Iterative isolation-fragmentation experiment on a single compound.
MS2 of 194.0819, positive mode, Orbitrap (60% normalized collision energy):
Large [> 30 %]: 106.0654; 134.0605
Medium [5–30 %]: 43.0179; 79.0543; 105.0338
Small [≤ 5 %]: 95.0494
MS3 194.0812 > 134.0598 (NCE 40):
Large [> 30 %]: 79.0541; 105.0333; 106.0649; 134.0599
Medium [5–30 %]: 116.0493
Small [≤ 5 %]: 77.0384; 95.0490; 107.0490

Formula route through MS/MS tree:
C10H12NO3+ -(C2H4O2)-> C8H8NO+
Precursor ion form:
[M+H]+
Best-fit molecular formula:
C10H11NO3
What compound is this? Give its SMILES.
CC(=O)Nc1ccccc1CC(=O)O
Q: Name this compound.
2-(2-acetamidophenyl)acetic acid
